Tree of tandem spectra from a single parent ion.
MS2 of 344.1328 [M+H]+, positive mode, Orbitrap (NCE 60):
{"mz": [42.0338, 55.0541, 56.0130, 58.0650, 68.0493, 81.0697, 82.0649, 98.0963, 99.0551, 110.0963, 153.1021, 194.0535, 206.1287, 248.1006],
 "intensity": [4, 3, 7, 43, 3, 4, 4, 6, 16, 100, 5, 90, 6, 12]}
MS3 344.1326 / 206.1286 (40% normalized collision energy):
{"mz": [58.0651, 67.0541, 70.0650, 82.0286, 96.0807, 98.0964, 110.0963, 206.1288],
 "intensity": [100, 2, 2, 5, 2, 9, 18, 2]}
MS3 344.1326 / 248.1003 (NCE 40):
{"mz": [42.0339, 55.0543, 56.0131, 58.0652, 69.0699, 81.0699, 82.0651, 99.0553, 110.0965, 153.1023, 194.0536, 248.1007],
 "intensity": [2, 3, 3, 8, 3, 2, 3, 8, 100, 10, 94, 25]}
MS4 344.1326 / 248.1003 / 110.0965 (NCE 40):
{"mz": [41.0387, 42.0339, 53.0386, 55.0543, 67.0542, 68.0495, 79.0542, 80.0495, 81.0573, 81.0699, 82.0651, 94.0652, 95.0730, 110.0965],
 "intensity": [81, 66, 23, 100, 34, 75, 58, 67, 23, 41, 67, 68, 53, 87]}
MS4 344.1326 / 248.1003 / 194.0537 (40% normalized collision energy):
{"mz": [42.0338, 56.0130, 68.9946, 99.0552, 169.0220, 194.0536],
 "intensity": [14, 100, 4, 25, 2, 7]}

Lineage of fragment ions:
C14H17F3N5O2+, minus C3HF3N2O gives C11H16N3O+
C14H17F3N5O2+, minus C4H4N2O gives C10H13F3N3O+, minus C3HF3N2O gives C7H12N+
C14H17F3N5O2+, minus C4H4N2O gives C10H13F3N3O+, minus C4H6 gives C6H7F3N3O+
Which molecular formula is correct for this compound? C14H16F3N5O2. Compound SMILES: C1C(COc2ncccn2)CCCN1Cc1nnc(C(F)(F)F)o1.
